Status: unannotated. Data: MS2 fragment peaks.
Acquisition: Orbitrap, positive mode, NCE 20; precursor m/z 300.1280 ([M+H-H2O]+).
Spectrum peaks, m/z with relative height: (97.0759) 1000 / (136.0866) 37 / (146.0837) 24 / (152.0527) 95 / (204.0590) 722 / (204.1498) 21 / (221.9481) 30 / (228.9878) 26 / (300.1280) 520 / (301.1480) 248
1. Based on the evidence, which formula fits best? C15H19N5OS
2. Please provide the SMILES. Cc1cccc(NC(=S)NNC(=O)Cn2nc(C)cc2C)c1
